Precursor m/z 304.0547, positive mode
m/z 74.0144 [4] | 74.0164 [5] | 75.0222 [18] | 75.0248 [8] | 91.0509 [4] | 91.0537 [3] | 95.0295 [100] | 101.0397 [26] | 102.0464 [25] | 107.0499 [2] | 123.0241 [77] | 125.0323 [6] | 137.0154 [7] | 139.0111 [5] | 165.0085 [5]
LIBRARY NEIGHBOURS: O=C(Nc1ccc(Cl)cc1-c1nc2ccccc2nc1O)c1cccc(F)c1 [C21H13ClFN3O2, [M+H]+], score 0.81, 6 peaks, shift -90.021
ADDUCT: [M+H-CH3OH]+
NEUTRAL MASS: 335.0724
FORMULA: C17H15ClFNO3
PRECURSOR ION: C16H12ClFNO2+
SMILES: c1(F)ccccc1C(=O)NC(CC(=O)OC)c1ccccc1Cl
INSTRUMENT: Bruker timsTOF Pro 2
COLLISION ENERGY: 60 eV
CCS: 161.2
